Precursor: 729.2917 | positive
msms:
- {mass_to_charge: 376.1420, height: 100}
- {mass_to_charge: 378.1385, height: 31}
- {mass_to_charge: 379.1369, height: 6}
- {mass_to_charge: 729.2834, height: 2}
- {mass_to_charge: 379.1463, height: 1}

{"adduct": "[2M+Na]+", "formula": "C17H24ClN3O3", "instrument": "Bruker timsTOF Pro 2", "collision_energy": "20 eV", "ccs": "248.1"}
